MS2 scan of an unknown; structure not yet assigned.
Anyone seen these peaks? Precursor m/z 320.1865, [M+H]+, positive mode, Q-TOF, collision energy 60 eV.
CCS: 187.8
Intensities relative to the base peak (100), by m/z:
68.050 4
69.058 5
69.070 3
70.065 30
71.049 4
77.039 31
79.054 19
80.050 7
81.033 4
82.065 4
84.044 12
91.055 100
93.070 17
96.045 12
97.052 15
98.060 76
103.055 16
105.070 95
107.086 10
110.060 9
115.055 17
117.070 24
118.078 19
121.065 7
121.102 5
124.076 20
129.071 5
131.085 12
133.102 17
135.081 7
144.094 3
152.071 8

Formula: C18H25NO4
Smiles: c1cc(C(C)(C)C)ccc1OC(C)C(=O)NC1CC(C(=O)O)C1
